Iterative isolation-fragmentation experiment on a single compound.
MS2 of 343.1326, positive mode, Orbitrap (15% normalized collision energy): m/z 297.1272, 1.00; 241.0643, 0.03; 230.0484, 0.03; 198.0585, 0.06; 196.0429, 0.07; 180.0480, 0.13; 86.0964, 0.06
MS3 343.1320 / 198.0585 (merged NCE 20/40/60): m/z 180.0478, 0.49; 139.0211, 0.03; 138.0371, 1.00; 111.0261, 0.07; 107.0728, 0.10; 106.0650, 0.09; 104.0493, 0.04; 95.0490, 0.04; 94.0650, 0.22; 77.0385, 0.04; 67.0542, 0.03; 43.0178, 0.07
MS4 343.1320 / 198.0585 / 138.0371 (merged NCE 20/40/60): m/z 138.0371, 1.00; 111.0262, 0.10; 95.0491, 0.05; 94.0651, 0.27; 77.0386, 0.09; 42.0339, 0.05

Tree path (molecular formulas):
C15H23N2O5S+, minus C6H11NO3 gives C9H12NO2S+, minus C2H4O2 gives C7H8NS+
- Which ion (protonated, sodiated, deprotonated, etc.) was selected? [M+H]+
- Give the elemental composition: C15H22N2O5S
- Output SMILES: CC(C)CC(NS(=O)(=O)c1ccc(C)c(NC(C)=O)c1)C(=O)O
